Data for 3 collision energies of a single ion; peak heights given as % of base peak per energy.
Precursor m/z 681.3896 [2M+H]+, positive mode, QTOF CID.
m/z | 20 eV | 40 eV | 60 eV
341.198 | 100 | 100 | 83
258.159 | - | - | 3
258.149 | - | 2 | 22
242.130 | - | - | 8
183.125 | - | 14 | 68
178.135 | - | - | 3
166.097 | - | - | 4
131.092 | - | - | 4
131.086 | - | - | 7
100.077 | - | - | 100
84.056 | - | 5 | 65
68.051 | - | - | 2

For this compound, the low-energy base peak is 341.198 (C19H25N4O2+) and the high-energy base peak is 100.077 (C5H10NO+).
Top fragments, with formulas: 341.198 C19H25N4O2+; 258.149 C16H20NO2+; 183.125 C8H15N4O+; 100.077 C5H10NO+; 84.056 C3H6N3+. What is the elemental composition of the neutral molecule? C19H24N4O2. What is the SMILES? COC1CC(c2nncn2C)N(C(=O)Cc2ccc3c(c2)CCC3)C1.
